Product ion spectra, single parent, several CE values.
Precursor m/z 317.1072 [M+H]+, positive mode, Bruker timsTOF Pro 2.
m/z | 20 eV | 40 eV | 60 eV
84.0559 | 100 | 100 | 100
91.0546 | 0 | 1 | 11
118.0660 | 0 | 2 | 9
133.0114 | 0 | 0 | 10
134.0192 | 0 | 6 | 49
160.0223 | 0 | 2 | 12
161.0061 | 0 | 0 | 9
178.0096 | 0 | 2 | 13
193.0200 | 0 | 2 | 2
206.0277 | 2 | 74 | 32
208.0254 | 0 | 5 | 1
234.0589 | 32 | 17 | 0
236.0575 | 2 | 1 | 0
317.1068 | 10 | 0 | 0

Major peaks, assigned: 234.0589 C12H12NO2S+, 206.0277 C10H8NO2S+, 160.0223 C9H6NS+, 134.0192 C8H6S+, 84.0559 C3H6N3+. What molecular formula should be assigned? C15H16N4O2S. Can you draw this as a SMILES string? c1(NCc2nncn2C)ccc2sc(C(=O)OCC)cc2c1.
